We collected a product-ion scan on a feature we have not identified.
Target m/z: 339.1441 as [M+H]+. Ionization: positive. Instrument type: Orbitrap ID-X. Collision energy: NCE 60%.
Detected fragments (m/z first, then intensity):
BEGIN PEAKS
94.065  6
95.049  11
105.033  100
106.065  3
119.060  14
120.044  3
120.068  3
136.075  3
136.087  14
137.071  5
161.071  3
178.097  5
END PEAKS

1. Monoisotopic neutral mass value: 338.1379
2. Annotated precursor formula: C18H19N4O3+
3. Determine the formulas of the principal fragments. 136.087 C7H10N3+, 119.060 C7H7N2+, 105.033 C7H5O+
4. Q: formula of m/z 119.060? C7H7N2+
5. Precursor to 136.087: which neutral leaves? C11H9NO3
6. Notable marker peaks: 105.033 = benzoyl
7. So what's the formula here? C18H18N4O3
8. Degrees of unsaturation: 12
9. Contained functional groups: amide; benzene ring
10. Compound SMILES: c1cc(C=NNC(=O)CNC(=O)c2ccccc2)ccc1NC(C)=O
11. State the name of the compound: N-(2-{2-[4-(acetylamino)benzylidene]hydrazino}-2-oxoethyl)benzamide
